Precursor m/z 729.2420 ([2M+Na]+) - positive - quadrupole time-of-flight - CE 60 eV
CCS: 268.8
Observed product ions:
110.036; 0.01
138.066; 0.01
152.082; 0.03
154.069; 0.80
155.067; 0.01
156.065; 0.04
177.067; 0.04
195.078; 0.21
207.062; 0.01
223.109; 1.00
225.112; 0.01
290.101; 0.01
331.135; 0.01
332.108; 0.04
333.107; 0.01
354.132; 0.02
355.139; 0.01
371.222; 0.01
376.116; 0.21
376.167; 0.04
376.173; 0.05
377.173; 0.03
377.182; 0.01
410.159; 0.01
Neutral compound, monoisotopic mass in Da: 353.1263
Molecular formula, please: C20H19NO5
Composition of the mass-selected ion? C40H38N2NaO10+
Which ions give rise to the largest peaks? 376.116 C20H19NNaO5+
Groups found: ester, amide, methoxy, benzene ring
In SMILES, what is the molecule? COC(=O)c1cccc2c1CCCN2C(=O)c1ccc2c(c1)OCCO2
